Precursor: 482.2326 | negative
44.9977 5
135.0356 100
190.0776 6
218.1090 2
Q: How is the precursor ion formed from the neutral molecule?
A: [M+HCOO]-
Q: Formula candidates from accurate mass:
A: C17H36ClN7O2S (+1.0 ppm), C23H28FN7O (+1.1 ppm), C13H34F3N9S2 (+3.0 ppm), C19H36FN3O5S (-3.6 ppm); 48 CHNOPSFCl formulas within 5 ppm
Q: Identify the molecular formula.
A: C23H28FN7O
Q: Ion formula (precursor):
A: C24H29FN7O3-
Q: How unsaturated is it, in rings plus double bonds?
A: 13
Q: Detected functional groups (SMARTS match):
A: tertiary amine; urea; benzene ring; piperazine; aryl fluoride
Q: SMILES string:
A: CC(C)(C)c1ccc(NC(=O)N2CCN(Cc3nnnn3-c3ccc(F)cc3)CC2)cc1
Q: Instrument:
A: Orbitrap ID-X
Q: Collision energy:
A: 60% (normalized)
